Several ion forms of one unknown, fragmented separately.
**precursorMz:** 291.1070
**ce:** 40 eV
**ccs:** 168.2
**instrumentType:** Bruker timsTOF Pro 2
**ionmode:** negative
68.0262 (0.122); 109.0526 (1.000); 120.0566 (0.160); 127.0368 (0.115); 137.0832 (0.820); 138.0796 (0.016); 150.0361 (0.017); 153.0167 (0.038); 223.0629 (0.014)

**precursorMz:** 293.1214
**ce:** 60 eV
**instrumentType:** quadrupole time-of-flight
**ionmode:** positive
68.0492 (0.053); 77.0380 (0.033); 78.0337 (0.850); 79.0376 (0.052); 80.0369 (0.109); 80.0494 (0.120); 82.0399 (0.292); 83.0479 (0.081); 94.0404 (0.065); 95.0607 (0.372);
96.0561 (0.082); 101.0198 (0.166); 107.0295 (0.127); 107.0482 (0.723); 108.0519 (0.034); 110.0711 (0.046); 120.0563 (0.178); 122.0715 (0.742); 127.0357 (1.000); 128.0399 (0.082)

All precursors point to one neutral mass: 292.1143 from 291.1070 as [M-H]-; 292.1141 from 293.1214 as [M+H]+.
FORMULA: C14H14F2N4O
FRAGMENTS: from the [M+H]+ precursor, 127.0357 C7H5F2+; 122.0715 C6H8N3+; 107.0295 C7H4F+; 82.0399 C3H4N3+; 78.0337 C5H4N+
SMILES: O=C(Cc1cccc(F)c1F)NC1(c2nnc[nH]2)CCC1
